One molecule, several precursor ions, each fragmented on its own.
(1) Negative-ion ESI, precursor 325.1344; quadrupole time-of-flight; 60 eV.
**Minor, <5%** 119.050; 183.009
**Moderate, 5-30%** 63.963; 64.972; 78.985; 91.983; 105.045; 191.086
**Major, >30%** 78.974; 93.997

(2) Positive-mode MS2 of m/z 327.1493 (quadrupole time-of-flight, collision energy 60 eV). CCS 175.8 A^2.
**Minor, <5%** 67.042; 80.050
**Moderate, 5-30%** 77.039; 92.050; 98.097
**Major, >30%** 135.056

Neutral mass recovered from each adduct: 326.1417 from 325.1344 as [M-H]-, 326.1420 from 327.1493 as [M+H]+.
Elemental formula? C14H22N4O3S. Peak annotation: from the [M+H]+ precursor, 135.056 C7H7N2O+; 98.097 C6H12N+; 92.050 C6H6N+; 80.050 C5H6N+; 77.039 C6H5+. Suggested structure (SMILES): CS(=O)(=O)NCC1CCN(C(=O)c2n[nH]c3c2CCC3)CC1. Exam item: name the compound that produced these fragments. N-[(1-{1H,4H,5H,6H-cyclopenta[c]pyrazole-3-carbonyl}piperidin-4-yl)methyl]methanesulfonamide.
